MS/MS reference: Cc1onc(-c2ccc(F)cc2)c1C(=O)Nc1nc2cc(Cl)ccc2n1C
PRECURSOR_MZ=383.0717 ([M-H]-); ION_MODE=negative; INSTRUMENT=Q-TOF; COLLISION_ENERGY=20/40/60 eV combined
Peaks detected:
82.030/0.08
95.030/0.02
121.046/0.05
133.034/0.04
134.042/0.06
165.010/0.19
176.003/0.03
176.052/0.15
180.034/0.22
190.016/0.02
247.015/0.07
262.039/0.13
341.061/0.02
383.072/1.00
CCS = 189.1
